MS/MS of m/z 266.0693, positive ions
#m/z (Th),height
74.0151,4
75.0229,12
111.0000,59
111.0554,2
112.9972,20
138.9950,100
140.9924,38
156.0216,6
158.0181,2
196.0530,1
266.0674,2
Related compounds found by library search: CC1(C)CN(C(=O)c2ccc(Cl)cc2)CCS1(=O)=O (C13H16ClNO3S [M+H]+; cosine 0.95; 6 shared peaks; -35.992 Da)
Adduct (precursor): [M+H]+
What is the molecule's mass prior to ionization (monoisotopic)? 265.0618
Formulas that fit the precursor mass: C5H11F4N5OS (-0.1 ppm), C12H12ClN3O2 (+0.8 ppm), C10H8FN5O3 (+3.4 ppm), C8H5F2N9 (-5.9 ppm), C11H17Cl2NO2 (-6.1 ppm); 29 CHNOPSFCl formulas within 10 ppm
Candidate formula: C12H12ClN3O2
Assign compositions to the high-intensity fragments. 138.9950 C7H4ClO+, 111.0000 C6H4Cl+, 75.0229 C6H3+
Structure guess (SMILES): CC(C)(NC(=O)c1ccc(Cl)cc1)c1ncon1
Best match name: 4-chloro-N-[2-(1,2,4-oxadiazol-3-yl)propan-2-yl]benzamide
Which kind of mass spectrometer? Bruker timsTOF Pro 2
Energy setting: 20/40/60 eV combined
CCS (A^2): 156.3
